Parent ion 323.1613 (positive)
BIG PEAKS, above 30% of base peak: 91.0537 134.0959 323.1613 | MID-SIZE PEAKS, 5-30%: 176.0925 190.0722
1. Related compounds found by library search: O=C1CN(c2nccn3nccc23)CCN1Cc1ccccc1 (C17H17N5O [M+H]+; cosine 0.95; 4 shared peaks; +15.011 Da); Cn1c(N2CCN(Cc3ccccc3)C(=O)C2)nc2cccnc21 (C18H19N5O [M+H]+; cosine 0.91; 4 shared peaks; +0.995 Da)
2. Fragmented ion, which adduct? [M+H]+
3. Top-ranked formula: C17H18N6O
4. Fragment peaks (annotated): 176.0925 C8H10N5+, 134.0959 C9H12N+, 91.0537 C7H7+
5. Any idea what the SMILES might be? Cn1ncc2c(N3CCN(Cc4ccccc4)C(=O)C3)ncnc21
6. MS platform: Orbitrap ID-X
7. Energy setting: 30% (normalized)
